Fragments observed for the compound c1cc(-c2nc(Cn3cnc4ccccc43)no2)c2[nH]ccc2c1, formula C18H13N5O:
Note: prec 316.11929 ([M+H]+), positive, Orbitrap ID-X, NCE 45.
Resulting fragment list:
119.05991, 7 / 131.05990, 100 / 132.06776, 22 / 134.05961, 26 / 142.05222, 6 / 144.04394, 66 / 146.07088, 5 / 156.06777, 7 / 158.07086, 8 / 168.06791, 9 / 169.03927, 8 / 171.05497, 5 / 173.08192, 6 / 174.06585, 13 / 198.06581, 7 / 316.11894, 8
